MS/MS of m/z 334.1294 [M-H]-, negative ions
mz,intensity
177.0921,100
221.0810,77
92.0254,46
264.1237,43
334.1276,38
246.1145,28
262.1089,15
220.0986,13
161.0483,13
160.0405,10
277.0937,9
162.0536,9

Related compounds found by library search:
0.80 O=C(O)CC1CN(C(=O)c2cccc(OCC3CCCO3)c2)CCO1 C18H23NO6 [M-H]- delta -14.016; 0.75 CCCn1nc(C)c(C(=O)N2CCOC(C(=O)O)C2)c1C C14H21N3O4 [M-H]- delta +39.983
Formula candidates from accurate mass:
C17H21NO6 (-0.6 ppm), C13H17F4N5O (-0.7 ppm), C12H21F4NO5 (+3.3 ppm), C12H24F3NO4S (-3.4 ppm), C11H23F2NO8 (-7.4 ppm); 47 CHNOPSFCl formulas within 10 ppm
Identify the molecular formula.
C17H21NO6
What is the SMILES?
O=C(O)C1CN(C(=O)c2cccc(OCC3CCCO3)c2)CCO1
Instrument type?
Bruker timsTOF Pro 2
Energy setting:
40 eV
CCS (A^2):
177.6
